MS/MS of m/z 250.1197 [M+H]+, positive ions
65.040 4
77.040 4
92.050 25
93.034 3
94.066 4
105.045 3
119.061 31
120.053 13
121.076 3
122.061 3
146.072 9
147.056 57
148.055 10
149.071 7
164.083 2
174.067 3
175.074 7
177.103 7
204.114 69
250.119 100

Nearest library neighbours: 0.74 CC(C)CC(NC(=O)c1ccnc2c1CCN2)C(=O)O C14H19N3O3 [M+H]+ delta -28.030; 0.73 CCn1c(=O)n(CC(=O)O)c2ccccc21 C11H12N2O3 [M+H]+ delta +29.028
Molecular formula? C12H15N3O3
PRECURSOR_FORMULA: C12H16N3O3+
Characteristic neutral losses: CH2O2 (formic acid (or H2O + CO)) to 204.114
Structural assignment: C(C)C(NC(=O)c1cncnc1C1CC1)C(=O)O
Instrument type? Bruker timsTOF Pro 2
CE: stepped 20/40/60 eV
